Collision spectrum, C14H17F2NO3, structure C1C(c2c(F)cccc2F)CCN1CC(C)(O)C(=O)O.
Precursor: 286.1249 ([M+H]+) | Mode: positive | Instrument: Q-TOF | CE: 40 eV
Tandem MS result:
[196.094:100] C11H12F2N+
[127.036:53] C7H5F2+
[167.067:38] C10H9F2+
[240.120:9] C13H16F2NO+
[86.061:8] C4H8NO+
[168.067:5]
[139.036:3] C8H5F2+
[147.061:3] C10H8F+
